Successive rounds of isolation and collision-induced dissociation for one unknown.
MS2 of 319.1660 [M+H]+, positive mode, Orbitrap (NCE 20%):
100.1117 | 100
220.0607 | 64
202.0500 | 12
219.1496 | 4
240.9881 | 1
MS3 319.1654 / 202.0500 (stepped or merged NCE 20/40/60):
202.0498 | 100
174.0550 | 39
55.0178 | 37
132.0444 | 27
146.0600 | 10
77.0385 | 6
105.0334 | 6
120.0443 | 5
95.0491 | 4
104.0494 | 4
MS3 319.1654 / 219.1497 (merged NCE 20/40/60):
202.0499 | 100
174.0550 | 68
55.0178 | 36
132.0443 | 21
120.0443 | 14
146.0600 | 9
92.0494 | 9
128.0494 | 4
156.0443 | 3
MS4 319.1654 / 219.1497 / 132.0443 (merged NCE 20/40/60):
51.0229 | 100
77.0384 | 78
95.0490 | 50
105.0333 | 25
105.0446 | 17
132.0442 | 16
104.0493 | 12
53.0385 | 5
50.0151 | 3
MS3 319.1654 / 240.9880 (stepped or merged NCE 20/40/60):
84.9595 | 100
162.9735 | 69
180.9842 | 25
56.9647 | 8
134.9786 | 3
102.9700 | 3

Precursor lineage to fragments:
C17H23N2O4+, minus C6H15NO gives C11H8NO3+
C17H23N2O4+, minus C4H4O3 gives C13H19N2O+, minus C5H13N gives C8H6NO+
1. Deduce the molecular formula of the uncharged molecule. C17H22N2O4
2. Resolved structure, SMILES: O=C(O)CCC(=O)Nc1ccccc1C(=O)N1CCCCCC1
